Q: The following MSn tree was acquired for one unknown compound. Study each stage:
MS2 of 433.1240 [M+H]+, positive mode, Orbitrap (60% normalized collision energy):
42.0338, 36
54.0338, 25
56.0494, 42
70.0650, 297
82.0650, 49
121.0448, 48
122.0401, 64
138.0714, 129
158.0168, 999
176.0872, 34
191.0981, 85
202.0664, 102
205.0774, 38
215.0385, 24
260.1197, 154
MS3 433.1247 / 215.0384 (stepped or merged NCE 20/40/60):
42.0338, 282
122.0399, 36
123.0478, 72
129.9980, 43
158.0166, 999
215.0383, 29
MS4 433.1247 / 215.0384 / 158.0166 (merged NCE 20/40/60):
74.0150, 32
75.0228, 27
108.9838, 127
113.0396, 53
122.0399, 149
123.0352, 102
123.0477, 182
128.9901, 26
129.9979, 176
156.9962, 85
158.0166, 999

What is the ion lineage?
C21H20ClF2N4O2+, minus C12H11FN2O gives C9H9ClFN2O+, minus C2H3NO gives C7H6ClFN+
FORMULA	C21H19ClF2N4O2
SMILES	O=C(CN1CCC2(CC1)N=C(c1cccc(F)c1)C(=O)N2)Nc1ccc(F)c(Cl)c1
